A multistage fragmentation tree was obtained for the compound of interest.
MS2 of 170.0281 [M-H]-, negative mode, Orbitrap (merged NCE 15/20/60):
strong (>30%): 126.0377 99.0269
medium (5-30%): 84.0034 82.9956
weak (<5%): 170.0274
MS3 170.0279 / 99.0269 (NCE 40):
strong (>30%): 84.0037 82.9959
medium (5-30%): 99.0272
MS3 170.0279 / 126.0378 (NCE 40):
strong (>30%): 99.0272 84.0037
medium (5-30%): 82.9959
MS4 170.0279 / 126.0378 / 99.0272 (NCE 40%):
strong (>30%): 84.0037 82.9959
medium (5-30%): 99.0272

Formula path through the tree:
C7H8NO2S-, minus CO2 gives C6H8NS-, minus CHN gives C5H7S-
Q: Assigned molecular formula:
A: C7H9NO2S
Q: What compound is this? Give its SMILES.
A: CC(C)c1ncsc1C(=O)O
